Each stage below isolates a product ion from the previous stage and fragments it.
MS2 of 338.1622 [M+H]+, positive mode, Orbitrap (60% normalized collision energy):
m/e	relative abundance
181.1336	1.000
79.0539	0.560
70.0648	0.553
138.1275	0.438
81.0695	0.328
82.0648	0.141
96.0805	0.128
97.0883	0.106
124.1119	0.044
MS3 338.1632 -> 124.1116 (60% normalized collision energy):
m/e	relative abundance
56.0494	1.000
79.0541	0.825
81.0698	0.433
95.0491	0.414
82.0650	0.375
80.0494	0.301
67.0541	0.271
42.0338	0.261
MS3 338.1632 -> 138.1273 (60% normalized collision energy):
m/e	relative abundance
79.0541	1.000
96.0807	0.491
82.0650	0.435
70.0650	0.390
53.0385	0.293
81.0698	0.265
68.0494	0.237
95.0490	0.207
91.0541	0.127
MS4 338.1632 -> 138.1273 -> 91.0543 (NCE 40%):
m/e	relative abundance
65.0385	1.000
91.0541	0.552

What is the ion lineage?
C17H25ClN3O2+ -(C9H11ClN2O2)-> C8H14N+
C17H25ClN3O2+ -(C8H9ClN2O2)-> C9H16N+ -(C2H9N)-> C7H7+
Question: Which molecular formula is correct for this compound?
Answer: C17H24ClN3O2
Question: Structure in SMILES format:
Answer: COc1ccc(Cl)cc1NC(=O)NC1CC2CCCC(C1)N2C
